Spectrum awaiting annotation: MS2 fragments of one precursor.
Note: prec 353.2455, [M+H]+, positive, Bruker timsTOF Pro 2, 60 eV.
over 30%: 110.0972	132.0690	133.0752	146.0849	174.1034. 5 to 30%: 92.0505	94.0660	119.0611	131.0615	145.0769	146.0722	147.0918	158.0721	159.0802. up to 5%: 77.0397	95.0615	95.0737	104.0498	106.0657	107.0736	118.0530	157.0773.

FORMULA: C20H28N6
GROUPS: tertiary amine; aniline nitrogen; benzene ring; piperidine; imidazole; pyrazole
SMILES: CN(CC1CCCN(C)C1c1ccnn1C)c1nc2ccccc2n1C
